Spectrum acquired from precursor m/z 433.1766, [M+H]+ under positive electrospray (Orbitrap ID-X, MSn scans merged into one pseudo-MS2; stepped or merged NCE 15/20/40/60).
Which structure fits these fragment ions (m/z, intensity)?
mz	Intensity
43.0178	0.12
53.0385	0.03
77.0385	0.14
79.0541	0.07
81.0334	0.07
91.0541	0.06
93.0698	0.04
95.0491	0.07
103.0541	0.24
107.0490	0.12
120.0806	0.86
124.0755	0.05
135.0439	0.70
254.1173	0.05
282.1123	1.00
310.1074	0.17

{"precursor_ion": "C25H25N2O5+", "fragments": "310.1074 C18H16NO4+; 282.1123 C17H16NO3+; 135.0439 C8H7O2+; 120.0806 C8H10N+; 103.0541 C8H7+", "formula": "C25H24N2O5", "rdbe": "15", "smiles": "COc1cccc(NC(=O)C(Cc2ccccc2)NC(=O)C2COc3ccccc3O2)c1", "name": "EiM08-08788"}
